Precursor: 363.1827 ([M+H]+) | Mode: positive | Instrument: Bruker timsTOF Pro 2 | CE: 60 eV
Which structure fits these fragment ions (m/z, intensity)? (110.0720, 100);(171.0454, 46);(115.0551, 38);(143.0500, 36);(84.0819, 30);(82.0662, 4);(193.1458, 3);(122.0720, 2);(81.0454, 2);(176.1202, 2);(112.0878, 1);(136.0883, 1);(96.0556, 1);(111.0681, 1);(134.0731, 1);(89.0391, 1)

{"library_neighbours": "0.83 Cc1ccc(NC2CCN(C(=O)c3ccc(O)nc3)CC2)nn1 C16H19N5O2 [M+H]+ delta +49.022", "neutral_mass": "362.1743", "formula": "C21H22N4O2", "fragments": "171.0454 C11H7O2+; 143.0500 C10H7O+; 115.0551 C9H7+; 110.0720 C5H8N3+; 84.0819 C5H10N+", "diagnostic_ions": "84.0819 = tetrahydropyridinium (piperidine type)", "smiles": "CN(c1cccnn1)C1CCN(C(=O)c2ccc3ccccc3c2O)CC1"}
